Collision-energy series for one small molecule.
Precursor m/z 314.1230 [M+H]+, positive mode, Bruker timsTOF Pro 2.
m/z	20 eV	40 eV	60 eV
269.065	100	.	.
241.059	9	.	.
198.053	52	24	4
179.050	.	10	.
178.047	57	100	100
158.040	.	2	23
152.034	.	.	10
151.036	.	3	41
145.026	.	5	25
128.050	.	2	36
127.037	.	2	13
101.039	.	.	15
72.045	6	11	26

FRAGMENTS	269.065 C11H8F3N4O+, 145.026 C7H4F3+, 72.045 C3H6NO+
FORMULA	C13H14F3N5O
SMILES	c1ccc(-n2cc(CNC(=O)N(C)C)nn2)c(C(F)(F)F)c1
